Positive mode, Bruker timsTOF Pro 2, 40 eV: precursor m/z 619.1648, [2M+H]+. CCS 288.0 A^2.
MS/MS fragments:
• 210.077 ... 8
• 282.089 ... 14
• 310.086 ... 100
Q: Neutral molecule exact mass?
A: 309.0783
Q: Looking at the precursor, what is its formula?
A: C26H31N6O8S2+
Q: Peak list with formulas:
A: 282.089 C12H16N3O3S+
Q: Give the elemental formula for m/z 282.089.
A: C12H16N3O3S+
Q: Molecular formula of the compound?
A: C13H15N3O4S
Q: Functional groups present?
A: lactam; sulfonamide; benzene ring; piperazine
Q: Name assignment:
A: 8-(benzenesulfonyl)-octahydro-1H-[1,4]diazino[1,2-a]pyrazine-3,4-dione
Q: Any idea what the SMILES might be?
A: c1ccc(S(=O)(=O)N2CCN3C(=O)C(=O)NCC3C2)cc1
